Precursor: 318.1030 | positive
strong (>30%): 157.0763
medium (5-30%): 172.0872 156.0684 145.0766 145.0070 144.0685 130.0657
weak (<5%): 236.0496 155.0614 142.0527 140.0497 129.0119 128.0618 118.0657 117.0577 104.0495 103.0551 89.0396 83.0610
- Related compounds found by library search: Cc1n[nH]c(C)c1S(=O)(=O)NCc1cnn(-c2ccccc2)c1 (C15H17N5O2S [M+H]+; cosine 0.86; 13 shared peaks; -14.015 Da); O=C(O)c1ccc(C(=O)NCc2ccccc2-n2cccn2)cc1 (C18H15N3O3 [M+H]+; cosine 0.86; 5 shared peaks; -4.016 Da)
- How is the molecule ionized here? [M+H]+
- Empirical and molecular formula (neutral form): C14H15N5O2S
- Fragment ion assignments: 172.0872 C10H10N3+, 157.0763 C10H9N2+, 145.0070 C4H5N2O2S+
- Groups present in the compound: sulfonamide; benzene ring; pyrazole
- Molecular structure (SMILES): Cc1[nH]ncc1S(=O)(=O)NCc1cccc(-n2cccn2)c1
- Which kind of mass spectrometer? Bruker timsTOF Pro 2
- CE: 40 eV
- CCS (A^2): 166.0
